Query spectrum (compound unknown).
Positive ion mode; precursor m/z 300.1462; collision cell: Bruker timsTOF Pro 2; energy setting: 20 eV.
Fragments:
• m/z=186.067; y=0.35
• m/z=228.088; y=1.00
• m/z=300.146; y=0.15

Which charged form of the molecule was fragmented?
[M+H]+
Determine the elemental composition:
C15H17N5O2
Proposed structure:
COC(C)(C)c1noc(-c2ccc(-c3nnc(C)[nH]3)cc2)n1
